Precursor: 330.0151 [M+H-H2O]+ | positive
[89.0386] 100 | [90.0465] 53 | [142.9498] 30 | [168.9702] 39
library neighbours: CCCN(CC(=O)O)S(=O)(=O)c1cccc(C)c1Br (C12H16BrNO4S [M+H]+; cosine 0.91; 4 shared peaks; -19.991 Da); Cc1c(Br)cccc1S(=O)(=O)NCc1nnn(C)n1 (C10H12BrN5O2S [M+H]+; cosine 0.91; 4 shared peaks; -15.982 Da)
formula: C13H18BrNO3S
fragments: 90.0465 C7H6+; 89.0386 C7H5+
smiles: Cc1ccc(Br)c(S(=O)(=O)NCC2CCCC2O)c1
instrument: Bruker timsTOF Pro 2
collision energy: 60 eV
ccs: 166.9
